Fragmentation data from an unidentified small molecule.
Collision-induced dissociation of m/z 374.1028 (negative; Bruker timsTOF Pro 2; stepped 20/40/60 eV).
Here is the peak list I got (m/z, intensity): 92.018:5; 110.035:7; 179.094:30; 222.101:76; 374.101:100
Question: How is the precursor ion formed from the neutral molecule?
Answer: [M-H]-
Question: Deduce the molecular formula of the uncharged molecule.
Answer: C17H18ClN5O3
Question: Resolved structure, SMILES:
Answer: NC(=O)c1cc(C(=O)NC2CCN(C(=O)Cc3ccc(Cl)cc3)C2)n[nH]1
